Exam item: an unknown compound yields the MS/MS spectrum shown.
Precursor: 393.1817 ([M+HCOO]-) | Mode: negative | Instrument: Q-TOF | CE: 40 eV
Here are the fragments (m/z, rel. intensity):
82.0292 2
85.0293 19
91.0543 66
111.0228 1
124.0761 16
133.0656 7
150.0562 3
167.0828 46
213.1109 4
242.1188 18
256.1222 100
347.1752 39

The [M+HCOO]- assignment implies a neutral mass of 393.1817 - 44.9982 = 348.1835 Da.
Formula: C22H24N2O2, -0.8 ppm, RDBE 12 (one of 41 candidates at 10 ppm).
Can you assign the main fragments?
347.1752 C22H23N2O2-, loss of formic acid from the adduct (CH2O2)
256.1222 C15H16N2O2-, loss of C8H9O2
242.1188 C15H16NO2-, loss of C8H9NO2
167.0828 C8H11N2O2-, loss of C15H14O2
150.0562 C8H8NO2-, loss of C15H17NO2
133.0656 C9H9O-, loss of C14H16N2O3
124.0761 C7H10NO-, loss of C16H15NO3
91.0543 C7H7-, loss of C16H18N2O4
Pieces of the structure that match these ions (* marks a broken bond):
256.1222 *C(NC(=O)CCc1c(C)noc1C)c1ccccc1
167.0828 *NC(=O)CCc1c(C)noc1C
150.0562 *C(=O)CCc1c(C)noc1C
124.0761 *CCc1c(C)noc1C
So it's Cc1noc(C)c1CCC(=O)NC(Cc1ccccc1)c1ccccc1, which fits C22H24N2O2.
